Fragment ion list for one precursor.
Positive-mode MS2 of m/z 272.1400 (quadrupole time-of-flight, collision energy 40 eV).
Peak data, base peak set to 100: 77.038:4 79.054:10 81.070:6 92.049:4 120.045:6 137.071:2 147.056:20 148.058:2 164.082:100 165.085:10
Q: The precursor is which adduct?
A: [M+H]+
Q: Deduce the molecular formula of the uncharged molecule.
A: C15H17N3O2
Q: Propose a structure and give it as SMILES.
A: C#CCCCCC(=O)Nc1ncnc2oc(C)c(C)c12
